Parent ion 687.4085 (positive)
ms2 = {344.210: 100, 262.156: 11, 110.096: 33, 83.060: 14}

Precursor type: [2M+H]+. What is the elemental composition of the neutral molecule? C18H25N5O2. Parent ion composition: C36H51N10O4+. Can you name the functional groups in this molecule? amide, tertiary amine, piperidine, imidazole. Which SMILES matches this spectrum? n1(C)cncc1C1C(CNC(=O)c2cc(C3CC3)no2)CCCN1C. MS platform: Bruker timsTOF Pro 2. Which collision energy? stepped 20/40/60 eV. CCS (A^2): 260.1.
